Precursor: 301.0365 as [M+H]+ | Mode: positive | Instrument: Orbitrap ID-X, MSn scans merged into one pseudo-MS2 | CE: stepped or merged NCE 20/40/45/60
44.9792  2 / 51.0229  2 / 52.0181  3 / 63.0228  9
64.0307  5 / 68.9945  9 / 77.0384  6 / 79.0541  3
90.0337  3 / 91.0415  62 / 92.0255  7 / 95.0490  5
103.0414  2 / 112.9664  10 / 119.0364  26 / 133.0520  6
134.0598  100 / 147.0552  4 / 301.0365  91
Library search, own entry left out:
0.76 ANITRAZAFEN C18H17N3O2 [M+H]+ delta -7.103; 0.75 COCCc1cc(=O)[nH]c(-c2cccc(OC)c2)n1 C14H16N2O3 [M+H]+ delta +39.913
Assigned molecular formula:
C11H7F3N4OS
Assign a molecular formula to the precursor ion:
C11H8F3N4OS+
Compound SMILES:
COc1ccc(-c2nnc3sc(C(F)(F)F)nn23)cc1
